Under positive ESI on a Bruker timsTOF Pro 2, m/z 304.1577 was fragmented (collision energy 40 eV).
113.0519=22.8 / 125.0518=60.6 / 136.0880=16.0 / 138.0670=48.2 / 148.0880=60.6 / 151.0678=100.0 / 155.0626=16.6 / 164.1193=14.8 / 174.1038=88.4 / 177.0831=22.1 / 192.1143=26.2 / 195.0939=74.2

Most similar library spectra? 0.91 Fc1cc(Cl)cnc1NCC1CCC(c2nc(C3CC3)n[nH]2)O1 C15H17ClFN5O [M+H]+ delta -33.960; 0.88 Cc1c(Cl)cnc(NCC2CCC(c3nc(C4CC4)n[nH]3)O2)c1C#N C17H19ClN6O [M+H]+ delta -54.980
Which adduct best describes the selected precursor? [M+H]+
Neutral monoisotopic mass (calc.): 303.1495
Proposed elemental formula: C15H18FN5O
Best-matching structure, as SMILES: Fc1cccnc1NCC1CCC(c2nc(C3CC3)n[nH]2)O1
